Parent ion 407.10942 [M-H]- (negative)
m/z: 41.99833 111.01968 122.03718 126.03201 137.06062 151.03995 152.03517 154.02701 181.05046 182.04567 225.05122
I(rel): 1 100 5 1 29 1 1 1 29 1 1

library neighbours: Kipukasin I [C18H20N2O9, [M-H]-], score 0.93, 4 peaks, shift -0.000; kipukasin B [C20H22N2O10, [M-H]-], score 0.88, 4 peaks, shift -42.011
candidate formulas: C18H20N2O9 (-0.5 ppm), C18H24Cl2F2N2O2 (-3.9 ppm), C12H16ClF3N10O (+4.4 ppm), C11H18ClFN10O4 (-4.4 ppm); 106 CHNOPSFCl formulas within 5 ppm
formula: C18H20N2O9
precursor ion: C18H19N2O9-
fragments: 181.05046 C9H9O4-; 137.06062 C8H9O2-; 122.03718 C7H6O2-; 111.01968 C4H3N2O2-
smiles: COc1cc(O)cc(C)c1C(=O)OC1C(O)C(CO)OC1n1ccc(=O)[nH]c1=O
name: Kipukasin H
reported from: Aspergillus versicolor
instrument: Orbitrap ID-X
collision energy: 30% (normalized)
